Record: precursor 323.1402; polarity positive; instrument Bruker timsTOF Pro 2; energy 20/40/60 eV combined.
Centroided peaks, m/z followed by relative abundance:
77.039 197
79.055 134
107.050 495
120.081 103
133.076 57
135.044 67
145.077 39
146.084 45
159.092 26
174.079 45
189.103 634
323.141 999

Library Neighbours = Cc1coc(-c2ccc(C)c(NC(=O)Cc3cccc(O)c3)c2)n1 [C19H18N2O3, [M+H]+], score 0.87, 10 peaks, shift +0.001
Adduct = [M+H]+
Neutral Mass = 322.1317
Candidate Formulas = C16H25ClF2S (-1.3 ppm), C19H18N2O3 (+3.7 ppm), C11H22N4O5S (+5.7 ppm); 47 CHNOPSFCl formulas within 10 ppm
Formula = C19H18N2O3
Fragments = 189.103 C11H13N2O+, 120.081 C8H10N+, 107.050 C7H7O+, 79.055 C6H7+, 77.039 C6H5+
Diagnostic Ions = 77.039 = phenyl
Smiles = Cc1coc(-c2ccc(C)c(NC(=O)Cc3ccccc3O)c2)n1
